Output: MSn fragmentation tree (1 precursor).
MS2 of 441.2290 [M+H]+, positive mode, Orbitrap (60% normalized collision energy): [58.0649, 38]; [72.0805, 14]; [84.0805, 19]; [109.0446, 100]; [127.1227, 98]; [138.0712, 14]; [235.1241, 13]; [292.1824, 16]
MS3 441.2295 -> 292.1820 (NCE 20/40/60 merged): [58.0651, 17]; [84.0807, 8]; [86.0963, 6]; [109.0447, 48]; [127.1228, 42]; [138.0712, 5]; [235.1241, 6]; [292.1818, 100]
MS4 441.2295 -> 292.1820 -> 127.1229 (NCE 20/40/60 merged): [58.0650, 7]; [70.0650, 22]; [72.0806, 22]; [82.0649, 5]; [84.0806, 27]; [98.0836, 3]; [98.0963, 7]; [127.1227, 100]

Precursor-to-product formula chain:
C24H30FN4O3+ -(C8H7NO2)-> C16H23FN3O+ -(C9H8FNO)-> C7H15N2+
formula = C24H29FN4O3
smiles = C1CC(N2CCCN(C(=O)Nc3ccc(OC)cc3)CC2)C(=O)N1Cc1ccc(F)cc1
name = 4-{1-[(4-FLUOROPHENYL)METHYL]-2-OXOPYRROLIDIN-3-YL}-N-(4-METHOXYPHENYL)-1,4-DIAZEPANE-1-CARBOXAMIDE
